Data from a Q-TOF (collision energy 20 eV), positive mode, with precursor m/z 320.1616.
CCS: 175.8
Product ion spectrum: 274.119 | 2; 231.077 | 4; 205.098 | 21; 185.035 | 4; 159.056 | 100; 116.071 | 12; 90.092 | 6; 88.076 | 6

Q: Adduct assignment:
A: [M+H]+
Q: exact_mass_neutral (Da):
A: 319.1532
Q: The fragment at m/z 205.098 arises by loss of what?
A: C5H9NO2
Q: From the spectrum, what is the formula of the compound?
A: C16H21N3O4
Q: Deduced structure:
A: CCOC(=O)c1[nH]c2ccccc2c1NC(=O)N(CC)CCO
